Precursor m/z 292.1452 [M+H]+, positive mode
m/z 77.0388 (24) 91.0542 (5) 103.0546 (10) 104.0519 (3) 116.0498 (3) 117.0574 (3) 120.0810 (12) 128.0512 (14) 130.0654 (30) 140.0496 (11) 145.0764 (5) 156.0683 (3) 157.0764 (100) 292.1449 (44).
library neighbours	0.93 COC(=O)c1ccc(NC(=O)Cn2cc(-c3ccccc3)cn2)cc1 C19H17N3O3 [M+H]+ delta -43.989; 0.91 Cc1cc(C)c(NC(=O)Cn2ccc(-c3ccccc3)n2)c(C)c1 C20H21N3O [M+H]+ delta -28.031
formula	C18H17N3O
fragments	157.0764 C10H9N2+, 130.0654 C9H8N+, 128.0512 C9H6N+, 120.0810 C8H10N+, 77.0388 C6H5+
smiles	Cc1ccccc1NC(=O)Cn1cc(-c2ccccc2)cn1
instrument	Bruker timsTOF Pro 2
collision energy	20/40/60 eV combined
ccs	172.1
